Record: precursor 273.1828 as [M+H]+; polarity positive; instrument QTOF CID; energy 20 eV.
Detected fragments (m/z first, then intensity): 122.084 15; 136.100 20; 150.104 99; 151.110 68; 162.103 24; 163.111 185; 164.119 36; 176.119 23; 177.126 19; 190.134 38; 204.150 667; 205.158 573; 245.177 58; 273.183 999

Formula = C14H20N6
Groups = aniline nitrogen, piperidine, pyrimidine
Smiles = CC(C)c1nccc(N2CCC(n3ccnn3)CC2)n1
